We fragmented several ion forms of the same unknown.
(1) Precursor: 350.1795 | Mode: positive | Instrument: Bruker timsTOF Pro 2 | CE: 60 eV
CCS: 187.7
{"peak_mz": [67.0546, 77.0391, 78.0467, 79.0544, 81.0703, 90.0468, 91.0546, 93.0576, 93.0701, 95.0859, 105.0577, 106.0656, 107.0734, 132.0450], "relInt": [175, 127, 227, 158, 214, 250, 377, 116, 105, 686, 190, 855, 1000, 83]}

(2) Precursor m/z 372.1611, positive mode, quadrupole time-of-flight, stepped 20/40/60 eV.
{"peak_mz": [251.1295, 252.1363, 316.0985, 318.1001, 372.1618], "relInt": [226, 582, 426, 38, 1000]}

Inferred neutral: 349.1722 from 350.1795 as [M+H]+, 349.1719 from 372.1611 as [M+Na]+
formula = C19H27NO3S
fragments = from the [M+H]+ precursor, 107.0734 C7H9N+, 106.0656 C7H8N+, 95.0859 C7H11+, 91.0546 C7H7+, 90.0468 C7H6+
smiles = C(C)(C)(C)S(=O)(=O)Cc1cccc(NC(=O)CC2=CCCCC2)c1
name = 2-(cyclohex-1-en-1-yl)-N-{3-[(2-methylpropane-2-sulfonyl)methyl]phenyl}acetamide
